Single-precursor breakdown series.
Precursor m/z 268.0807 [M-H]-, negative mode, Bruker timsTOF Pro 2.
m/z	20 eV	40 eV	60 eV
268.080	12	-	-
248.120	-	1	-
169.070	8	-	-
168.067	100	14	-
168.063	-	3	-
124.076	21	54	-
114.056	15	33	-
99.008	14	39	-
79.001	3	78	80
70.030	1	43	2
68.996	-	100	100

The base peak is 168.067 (C8H10NO3-) when the collision energy is low and 68.996 (CF3-) when it is high.
- Product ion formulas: 168.067 C8H10NO3-; 124.076 C7H10NO-; 114.056 C5H8NO2-; 99.008 C4H3O3-; 79.001 C2HF2O-; 70.030 C3H4NO-; 68.996 CF3-
- Neutral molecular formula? C10H14F3NO4
- Give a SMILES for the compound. C(F)(F)(F)COCCC(=O)N1CCC(C(=O)O)C1
